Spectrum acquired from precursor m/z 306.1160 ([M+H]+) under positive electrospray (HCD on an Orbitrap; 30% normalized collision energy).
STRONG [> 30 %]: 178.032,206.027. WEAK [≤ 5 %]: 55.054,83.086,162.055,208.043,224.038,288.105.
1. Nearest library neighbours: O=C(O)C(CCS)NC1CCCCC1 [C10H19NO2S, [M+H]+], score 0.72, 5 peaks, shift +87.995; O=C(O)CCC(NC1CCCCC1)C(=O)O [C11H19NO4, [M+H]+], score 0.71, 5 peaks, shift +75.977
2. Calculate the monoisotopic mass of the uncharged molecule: 305.1086
3. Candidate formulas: C7H21FN5O3PS (+0.2 ppm), C16H19NO3S (+0.5 ppm), C11H19F4NO2S (+4.8 ppm); 19 CHNOPSFCl formulas within 5 ppm
4. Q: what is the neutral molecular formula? C16H19NO3S
5. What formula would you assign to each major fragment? 208.043 C10H10NO2S+; 206.027 C10H8NO2S+; 178.032 C9H8NOS+
6. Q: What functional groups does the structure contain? benzene ring; pyridine
7. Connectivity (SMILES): Cn1c(=O)c([S+]([O-])C2CCCCC2)c(O)c2ccccc21
